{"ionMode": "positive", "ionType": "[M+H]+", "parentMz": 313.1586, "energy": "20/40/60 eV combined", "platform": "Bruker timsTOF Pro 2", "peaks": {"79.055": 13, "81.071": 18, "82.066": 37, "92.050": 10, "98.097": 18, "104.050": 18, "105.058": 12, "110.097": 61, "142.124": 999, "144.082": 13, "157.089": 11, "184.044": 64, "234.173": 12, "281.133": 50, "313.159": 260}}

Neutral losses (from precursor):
CH4O (methanol) to 281.133
Best-fit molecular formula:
C15H24N2O3S
Double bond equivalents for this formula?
5
Which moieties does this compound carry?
methoxy; secondary amine; aniline nitrogen; benzene ring; piperidine
SMILES:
COCC1(CNc2ccccc2S(C)(=O)=O)CCNCC1
